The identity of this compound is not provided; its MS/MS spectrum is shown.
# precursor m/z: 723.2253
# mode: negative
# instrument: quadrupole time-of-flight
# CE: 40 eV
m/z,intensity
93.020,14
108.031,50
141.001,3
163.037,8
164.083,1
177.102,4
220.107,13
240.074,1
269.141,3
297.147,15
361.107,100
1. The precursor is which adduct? [2M-H]-
2. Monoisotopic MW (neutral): 362.1161
3. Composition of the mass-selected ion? C30H35N12O6S2-
4. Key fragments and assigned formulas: 141.001 C6H5O2S-; 108.031 C3H2N5-
5. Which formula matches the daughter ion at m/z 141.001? C6H5O2S-
6. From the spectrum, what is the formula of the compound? C15H18N6O3S
7. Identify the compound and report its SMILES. c1(-c2noc(C(NS(=O)(=O)c3ccccc3)C(C)(C)C)n2)nnc[nH]1
8. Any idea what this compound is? N-{2,2-dimethyl-1-[3-(4H-1,2,4-triazol-3-yl)-1,2,4-oxadiazol-5-yl]propyl}benzenesulfonamide
